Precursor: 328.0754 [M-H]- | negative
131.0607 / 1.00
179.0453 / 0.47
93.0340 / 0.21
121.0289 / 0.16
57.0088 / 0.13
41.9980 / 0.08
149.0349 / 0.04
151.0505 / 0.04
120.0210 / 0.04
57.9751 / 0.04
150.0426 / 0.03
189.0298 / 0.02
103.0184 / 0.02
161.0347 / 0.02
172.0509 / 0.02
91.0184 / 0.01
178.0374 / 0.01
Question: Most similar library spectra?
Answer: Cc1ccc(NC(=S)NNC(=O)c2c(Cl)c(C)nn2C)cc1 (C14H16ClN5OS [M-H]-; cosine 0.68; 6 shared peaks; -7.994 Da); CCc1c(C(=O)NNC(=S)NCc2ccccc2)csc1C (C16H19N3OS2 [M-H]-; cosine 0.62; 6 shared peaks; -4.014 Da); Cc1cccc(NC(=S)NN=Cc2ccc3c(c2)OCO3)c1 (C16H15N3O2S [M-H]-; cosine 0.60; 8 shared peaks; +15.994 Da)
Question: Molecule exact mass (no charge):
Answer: 329.0834
Question: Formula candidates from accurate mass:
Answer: C16H15N3O3S (-2.2 ppm), C9H17F5NO4P (+3.5 ppm), C11H18F2NO6P (-4.0 ppm), C10H20ClN3O5S (+4.4 ppm); 36 CHNOPSFCl formulas within 5 ppm
Question: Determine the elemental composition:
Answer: C16H15N3O3S
Question: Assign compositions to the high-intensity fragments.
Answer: 179.0453 C8H7N2O3-, 151.0505 C7H7N2O2-, 149.0349 C7H5N2O2-, 121.0289 C7H5O2-, 93.0340 C6H5O-, 57.9751 CNS-, 57.0088 CHN2O-, 41.9980 CNO-
Question: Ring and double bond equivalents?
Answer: 11
Question: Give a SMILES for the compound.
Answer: Cc1cccc(NC(=S)NNC(=O)c2ccc3c(c2)OCO3)c1
Question: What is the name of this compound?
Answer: 2-(1,3-benzodioxol-5-ylcarbonyl)-N-(3-methylphenyl)hydrazinecarbothioamide
Question: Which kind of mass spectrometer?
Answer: Orbitrap ID-X
Question: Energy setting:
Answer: NCE 60%
